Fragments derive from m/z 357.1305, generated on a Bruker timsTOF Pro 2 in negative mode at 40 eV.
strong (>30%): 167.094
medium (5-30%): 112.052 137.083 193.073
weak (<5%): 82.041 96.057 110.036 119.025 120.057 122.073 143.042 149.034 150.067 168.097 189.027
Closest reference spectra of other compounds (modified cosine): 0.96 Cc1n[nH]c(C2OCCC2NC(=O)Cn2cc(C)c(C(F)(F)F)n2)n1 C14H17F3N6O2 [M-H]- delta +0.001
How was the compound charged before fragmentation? [M-H]-
Neutral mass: 358.1365
Formula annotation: C14H17F3N6O2
PRECURSOR_FORMULA: C14H16F3N6O2-
For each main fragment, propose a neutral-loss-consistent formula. 167.094 C7H11N4O-; 137.083 C6H9N4-; 112.052 C4H6N3O-
Total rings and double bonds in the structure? 8
Assigned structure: Cc1n[nH]c(C2OCCC2NC(=O)Cn2nc(C(F)(F)F)cc2C)n1
